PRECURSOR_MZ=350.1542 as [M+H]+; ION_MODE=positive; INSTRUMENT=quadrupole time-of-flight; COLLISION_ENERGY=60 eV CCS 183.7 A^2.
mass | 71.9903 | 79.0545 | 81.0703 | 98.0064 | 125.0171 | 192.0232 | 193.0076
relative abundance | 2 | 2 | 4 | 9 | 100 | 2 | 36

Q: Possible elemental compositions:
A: C17H23N3O3S (+2.6 ppm), C14H27ClF3NOS (+4.4 ppm), C11H23ClF3N5O2 (-6.6 ppm), C18H24NO4P (+7.5 ppm); 61 CHNOPSFCl formulas within 10 ppm
Q: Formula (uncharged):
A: C17H23N3O3S
Q: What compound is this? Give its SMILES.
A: Cc1cn2c(=O)c(C(=O)NC(C)(CO)C3CCCCC3)cnc2s1
